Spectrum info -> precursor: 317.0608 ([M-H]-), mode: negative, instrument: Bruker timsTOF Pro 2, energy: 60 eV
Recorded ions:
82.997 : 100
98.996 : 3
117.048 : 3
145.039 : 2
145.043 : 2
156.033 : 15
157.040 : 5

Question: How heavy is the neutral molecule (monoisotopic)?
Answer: 318.0674
Question: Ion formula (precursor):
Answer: C15H13N2O4S-
Question: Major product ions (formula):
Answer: 157.040 C9H5N2O-, 82.997 C4H3S-
Question: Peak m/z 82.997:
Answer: C4H3S-
Question: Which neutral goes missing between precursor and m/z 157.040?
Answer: C6H8O3S
Question: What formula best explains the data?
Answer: C15H14N2O4S
Question: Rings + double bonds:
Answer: 10
Question: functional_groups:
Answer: ester; amide; methoxy; benzene ring; thiophene
Question: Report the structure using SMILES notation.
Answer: COC(=O)CNC(=O)c1cccc(NC(=O)c2cccs2)c1
Question: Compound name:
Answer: methyl 2-{[3-(thiophene-2-amido)phenyl]formamido}acetate
